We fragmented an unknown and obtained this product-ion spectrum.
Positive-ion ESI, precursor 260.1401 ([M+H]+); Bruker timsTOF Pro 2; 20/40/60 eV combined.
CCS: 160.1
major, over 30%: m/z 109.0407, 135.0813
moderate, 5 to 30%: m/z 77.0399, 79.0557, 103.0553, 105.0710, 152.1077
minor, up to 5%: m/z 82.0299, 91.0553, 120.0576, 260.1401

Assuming [M+H]+, subtracting the adduct gives 260.1401 - 1.0073 = 259.1328 Da for the neutral.
Only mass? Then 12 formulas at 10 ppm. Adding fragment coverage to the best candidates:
C11H18FN3O3 -1.5 ppm, 96%
C14H17N3O2 +2.9 ppm, 100%
C9H18ClN7 +6.2 ppm, 93%
C7H14FN9O +8.8 ppm, 100%
Parsimony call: C14H17N3O2 (+2.9 ppm, RDBE 8) beats C7H14FN9O, which covers the fragments equally but needs more heteroatom kinds.
Major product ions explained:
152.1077 C9H14NO+, loss of C5H4N2O
135.0813 C9H11O+, loss of C5H7N3O
120.0576 C6H6N3+, loss of C8H12O2
109.0407 C5H5N2O+, loss of C9H13NO
105.0710 C8H9+, loss of C6H9N3O2
103.0553 C8H7+, loss of C6H11N3O2
79.0557 C6H7+, loss of C8H11N3O2
77.0399 C6H5+, loss of C8H13N3O2; phenyl
Fragment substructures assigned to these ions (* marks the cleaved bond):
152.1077 *NCCc1ccccc1OC
135.0813 *CCc1ccccc1OC
109.0407 *C(=O)c1cn[nH]c1C
105.0710 *CCc1ccccc1*
Structure: O(C)c1ccccc1CCNC(=O)c1cn[nH]c1C (C14H17N3O2).
Similar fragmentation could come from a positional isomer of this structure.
